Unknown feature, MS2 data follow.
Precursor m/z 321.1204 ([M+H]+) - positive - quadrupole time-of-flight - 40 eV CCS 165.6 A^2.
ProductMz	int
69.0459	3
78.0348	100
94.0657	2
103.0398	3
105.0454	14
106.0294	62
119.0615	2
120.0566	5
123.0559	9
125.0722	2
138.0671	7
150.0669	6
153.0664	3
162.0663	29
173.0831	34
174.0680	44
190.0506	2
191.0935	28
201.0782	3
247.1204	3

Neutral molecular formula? C14H16N4O5. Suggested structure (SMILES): COC(C)(C(=O)O)C(=O)NCCc1noc(-c2ccccn2)n1.
